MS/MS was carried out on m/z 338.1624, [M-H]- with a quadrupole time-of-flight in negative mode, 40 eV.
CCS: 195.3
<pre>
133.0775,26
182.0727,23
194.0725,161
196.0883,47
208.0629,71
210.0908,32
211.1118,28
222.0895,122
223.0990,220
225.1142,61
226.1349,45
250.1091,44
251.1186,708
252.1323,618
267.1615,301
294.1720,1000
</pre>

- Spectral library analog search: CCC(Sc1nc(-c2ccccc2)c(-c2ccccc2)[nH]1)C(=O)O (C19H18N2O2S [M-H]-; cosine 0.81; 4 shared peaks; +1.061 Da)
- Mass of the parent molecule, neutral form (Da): 339.1695
- Give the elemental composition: C18H21N5O2
- Note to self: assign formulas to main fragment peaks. 294.1720 C17H20N5-; 208.0629 C11H6N5-; 194.0725 C12H8N3-
- Which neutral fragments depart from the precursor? CO2 (carbon dioxide) to 294.1720
- Tentative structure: CCCn1nccc1C=Cc1cc(C(=O)O)c2cnn(C(C)C)c2n1
